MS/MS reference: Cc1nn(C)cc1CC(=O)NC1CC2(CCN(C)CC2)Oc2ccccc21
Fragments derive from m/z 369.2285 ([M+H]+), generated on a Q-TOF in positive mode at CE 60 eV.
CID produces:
strong (>30%): 109.0764 [C6H9N2+] 145.0649 [C10H9O+] 107.0494 [C7H7O+] 122.0610 [C7H8NO+] 127.0547 [C10H7+] 158.0735 [C9H8N3+] 109.0890 [C7H11N+]
medium (5-30%): 91.0544 [C7H7+]
Collision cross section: 187.0
